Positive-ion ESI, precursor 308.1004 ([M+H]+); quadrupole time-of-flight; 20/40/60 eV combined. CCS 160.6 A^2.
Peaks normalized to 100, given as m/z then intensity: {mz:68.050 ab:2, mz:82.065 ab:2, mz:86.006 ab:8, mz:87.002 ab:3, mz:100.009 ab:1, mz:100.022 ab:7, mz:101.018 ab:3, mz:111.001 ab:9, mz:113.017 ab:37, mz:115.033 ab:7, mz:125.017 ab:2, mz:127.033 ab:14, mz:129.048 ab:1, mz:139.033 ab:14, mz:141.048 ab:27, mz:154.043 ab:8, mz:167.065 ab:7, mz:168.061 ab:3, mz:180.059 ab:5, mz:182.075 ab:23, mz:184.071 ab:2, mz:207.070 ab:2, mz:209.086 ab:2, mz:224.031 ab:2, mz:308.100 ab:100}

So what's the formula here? C13H17N5S2. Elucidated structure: c1csc(N2CCCN(c3nc(C4CC4)ns3)CC2)n1.
